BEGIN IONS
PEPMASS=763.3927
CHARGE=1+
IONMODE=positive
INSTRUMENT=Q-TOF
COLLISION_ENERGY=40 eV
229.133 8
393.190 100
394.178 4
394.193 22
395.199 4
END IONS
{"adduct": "[2M+Na]+", "neutral_mass": "370.2005", "formula": "C20H26N4O3", "fragments": "393.190 C20H26N4NaO3+", "groups": "amide, urea, benzene ring, pyridine", "smiles": "c1(C)ccn(C)c(=O)c1NC(=O)N(C)CC(=O)Nc1c(C)cc(C)cc1C"}
